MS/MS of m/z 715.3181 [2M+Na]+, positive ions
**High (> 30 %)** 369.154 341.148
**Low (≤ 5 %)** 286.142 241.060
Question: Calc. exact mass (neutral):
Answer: 346.1641
Question: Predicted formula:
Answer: C17H22N4O4
Question: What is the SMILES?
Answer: c1c(OC)cccc1-n1cc(NC(=O)C(C)OCC2CCCO2)nn1
Question: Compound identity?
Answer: N-[1-(3-methoxyphenyl)-1H-1,2,3-triazol-4-yl]-2-[(oxolan-2-yl)methoxy]propanamide
Question: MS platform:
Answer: Bruker timsTOF Pro 2
Question: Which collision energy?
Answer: 40 eV
Question: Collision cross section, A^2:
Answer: 271.3
